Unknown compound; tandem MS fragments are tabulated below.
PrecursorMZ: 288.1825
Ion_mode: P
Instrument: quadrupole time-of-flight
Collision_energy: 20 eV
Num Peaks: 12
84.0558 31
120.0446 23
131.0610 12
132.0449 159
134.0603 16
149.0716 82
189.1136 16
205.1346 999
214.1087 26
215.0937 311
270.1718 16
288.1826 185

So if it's [M+H]+, the molecule itself is 288.1825 - 1.0073 = 287.1752 Da.
10 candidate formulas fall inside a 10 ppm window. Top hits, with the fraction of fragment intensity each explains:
C12H22FN5O2 -1.8 ppm, 86%
C15H21N5O +2.1 ppm, 100%
C13H26N3O2P -3.6 ppm, 83%
C14H26ClN3O -4.2 ppm, 83%
C10H21F4N5 +6.7 ppm, 29%
Fragment-based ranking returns C15H21N5O; error = +2.1 ppm, RDBE = 8.
Sub-formulas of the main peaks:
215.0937 C11H11N4O+, loss of C4H11N
205.1346 C12H17N2O+, loss of C3H5N3
149.0716 C8H9N2O+, loss of C7H13N3
132.0449 C8H6NO+, loss of C7H16N4
84.0558 C3H6N3+, loss of C12H16N2O
Interpreted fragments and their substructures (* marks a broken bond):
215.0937 *C(=O)c1ccccc1NCc1nncn1C
205.1346 *CNc1ccccc1C(=O)NC(C)CC
149.0716 *CNc1ccccc1C(=O)N*
132.0449 *CNc1ccccc1C(*)=O
So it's CCC(C)NC(=O)c1ccccc1NCc1nncn1C, which fits C15H21N5O.
